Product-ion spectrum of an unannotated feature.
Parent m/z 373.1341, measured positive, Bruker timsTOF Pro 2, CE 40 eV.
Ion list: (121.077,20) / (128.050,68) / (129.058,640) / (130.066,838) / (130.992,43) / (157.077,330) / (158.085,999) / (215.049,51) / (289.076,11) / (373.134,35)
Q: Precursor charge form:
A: [M+H]+
Q: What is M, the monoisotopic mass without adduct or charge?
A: 372.1256
Q: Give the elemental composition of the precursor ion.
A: C18H21N4O3S+
Q: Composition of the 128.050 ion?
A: C9H6N+
Q: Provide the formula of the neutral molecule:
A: C18H20N4O3S
Q: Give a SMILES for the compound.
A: CN(c1ccc2ccccc2n1)S(=O)(=O)c1cnn(C2CCOCC2)c1
Q: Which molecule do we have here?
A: N-methyl-1-(oxan-4-yl)-N-(quinolin-2-yl)-1H-pyrazole-4-sulfonamide
